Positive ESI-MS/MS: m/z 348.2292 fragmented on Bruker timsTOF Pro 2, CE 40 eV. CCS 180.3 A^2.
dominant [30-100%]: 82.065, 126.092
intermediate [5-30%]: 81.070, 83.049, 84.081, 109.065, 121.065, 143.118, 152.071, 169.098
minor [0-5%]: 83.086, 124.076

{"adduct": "[M+H]+", "formula": "C19H29N3O3", "smiles": "c1(OC)ccc(CCC(C)NC(=O)N2CCC(CC(N)=O)CC2)cc1"}
